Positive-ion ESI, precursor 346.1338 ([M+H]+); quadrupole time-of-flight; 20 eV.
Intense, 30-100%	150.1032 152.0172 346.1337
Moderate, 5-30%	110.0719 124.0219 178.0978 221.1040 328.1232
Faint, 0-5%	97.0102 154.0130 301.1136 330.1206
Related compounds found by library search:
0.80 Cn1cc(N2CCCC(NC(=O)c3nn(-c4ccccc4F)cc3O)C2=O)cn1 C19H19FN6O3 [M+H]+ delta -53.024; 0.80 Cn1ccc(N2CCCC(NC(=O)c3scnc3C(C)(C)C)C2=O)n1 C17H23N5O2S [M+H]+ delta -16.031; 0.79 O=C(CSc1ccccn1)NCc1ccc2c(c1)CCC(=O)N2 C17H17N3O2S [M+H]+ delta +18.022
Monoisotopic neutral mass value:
345.1259
Neutral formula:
C16H19N5O2S
Q: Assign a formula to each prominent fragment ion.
328.1232 C16H18N5OS+; 221.1040 C10H13N4O2+; 152.0172 C7H6NOS+; 150.1032 C8H12N3+; 124.0219 C6H6NS+
In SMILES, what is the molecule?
Cn1ccc(N2CCCC(NC(=O)c3scnc3C3CC3)C2=O)n1
Chemical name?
4-cyclopropyl-N-[1-(1-methyl-1H-pyrazol-3-yl)-2-oxopiperidin-3-yl]-1,3-thiazole-5-carboxamide
